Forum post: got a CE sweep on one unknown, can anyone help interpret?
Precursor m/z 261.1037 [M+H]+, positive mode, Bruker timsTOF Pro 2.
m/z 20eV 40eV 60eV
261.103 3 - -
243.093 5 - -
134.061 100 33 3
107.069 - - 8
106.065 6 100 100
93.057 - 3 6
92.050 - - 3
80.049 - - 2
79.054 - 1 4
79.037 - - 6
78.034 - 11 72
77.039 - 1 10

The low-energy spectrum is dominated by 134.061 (C8H8NO+), the high-energy spectrum by 106.065 (C7H8N+).
FORMULA: C14H13FN2O2
SMILES: O=C(CCc1ccccn1)Nc1cc(F)ccc1O
NAME: N-(5-fluoro-2-hydroxyphenyl)-3-(pyridin-2-yl)propanamide
